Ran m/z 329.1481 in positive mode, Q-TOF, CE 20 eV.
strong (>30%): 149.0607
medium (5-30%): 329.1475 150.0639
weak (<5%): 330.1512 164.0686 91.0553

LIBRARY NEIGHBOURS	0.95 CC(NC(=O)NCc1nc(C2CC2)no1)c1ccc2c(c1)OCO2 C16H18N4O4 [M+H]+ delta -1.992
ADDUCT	[M+H]+
NEUTRAL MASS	328.1399
FORMULA	C16H19F3N2O2
GROUPS	amide, methoxy, secondary amine, benzene ring, piperidine, pyrrolidine, trifluoromethyl
SMILES	COc1cccc(C(=O)NCC23CNCC2(C(F)(F)F)C3)c1C
NAME	rac-3-methoxy-2-methyl-N-{[(1R,5S)-5-(trifluoromethyl)-3-azabicyclo[3.1.0]hexan-1-yl]methyl}benzamide
